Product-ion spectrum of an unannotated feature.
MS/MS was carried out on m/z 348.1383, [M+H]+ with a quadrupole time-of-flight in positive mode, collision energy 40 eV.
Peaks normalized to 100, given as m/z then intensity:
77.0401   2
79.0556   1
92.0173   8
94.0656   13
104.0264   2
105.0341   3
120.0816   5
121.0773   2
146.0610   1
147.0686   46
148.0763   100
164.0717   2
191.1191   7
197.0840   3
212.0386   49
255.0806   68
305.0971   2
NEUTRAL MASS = 347.1304
PRECURSOR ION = C17H22N3O3S+
FRAGMENTS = 255.0806 C11H15N2O3S+; 212.0386 C9H10NO3S+; 148.0763 C9H10NO+; 147.0686 C9H9NO+; 94.0656 C6H8N+
DIAGNOSTIC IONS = 105.0341 = benzoyl
FORMULA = C17H21N3O3S
SMILES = CC1c2cccn2CCN1C(=O)c1ccc(S(=O)(=O)N(C)C)cc1
NAME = N,N-dimethyl-4-{1-methyl-1H,2H,3H,4H-pyrrolo[1,2-a]pyrazine-2-carbonyl}benzene-1-sulfonamide
